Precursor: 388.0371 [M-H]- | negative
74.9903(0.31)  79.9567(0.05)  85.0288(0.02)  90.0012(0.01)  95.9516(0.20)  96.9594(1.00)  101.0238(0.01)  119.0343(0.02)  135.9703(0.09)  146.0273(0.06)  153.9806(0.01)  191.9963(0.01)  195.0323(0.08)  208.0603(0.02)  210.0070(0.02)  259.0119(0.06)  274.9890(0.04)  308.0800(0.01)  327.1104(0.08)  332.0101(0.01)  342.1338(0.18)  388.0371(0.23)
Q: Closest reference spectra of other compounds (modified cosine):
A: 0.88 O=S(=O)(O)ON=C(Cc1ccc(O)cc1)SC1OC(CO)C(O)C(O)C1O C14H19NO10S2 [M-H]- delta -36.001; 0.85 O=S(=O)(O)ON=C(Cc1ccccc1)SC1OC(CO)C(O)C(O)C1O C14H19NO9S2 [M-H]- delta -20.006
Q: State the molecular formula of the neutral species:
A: C11H19NO10S2
Q: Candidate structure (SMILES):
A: C=CC(O)CC(=NOS(=O)(=O)O)SC1OC(CO)C(O)C(O)C1O
Q: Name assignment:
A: Progoitrin
Q: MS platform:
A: Orbitrap ID-X
Q: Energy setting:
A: NCE 30
